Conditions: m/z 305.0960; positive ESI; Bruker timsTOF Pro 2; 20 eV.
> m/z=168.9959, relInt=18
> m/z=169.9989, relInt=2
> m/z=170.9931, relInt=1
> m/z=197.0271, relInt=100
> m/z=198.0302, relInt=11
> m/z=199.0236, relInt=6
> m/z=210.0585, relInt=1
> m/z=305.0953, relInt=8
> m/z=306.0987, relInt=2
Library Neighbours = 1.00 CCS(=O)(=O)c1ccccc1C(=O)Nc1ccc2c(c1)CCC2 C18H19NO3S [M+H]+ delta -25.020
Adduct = [M+H]+
Candidate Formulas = C15H16N2O3S (+1.8 ppm), C12H20ClF3OS (+3.9 ppm), C9H17N6O2PS (+5.2 ppm), C17H14F2O3 (-7.8 ppm), C12H20N2O3S2 (-9.2 ppm); 59 CHNOPSFCl formulas within 10 ppm
Formula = C15H16N2O3S
Fragments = 197.0271 C9H9O3S+, 168.9959 C7H5O3S+
Rdbe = 9
Smiles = O=S(=O)(CC)c1ccccc1C(=O)N(C)c1ccccn1
Name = 2-(ethanesulfonyl)-N-methyl-N-(pyridin-2-yl)benzamide
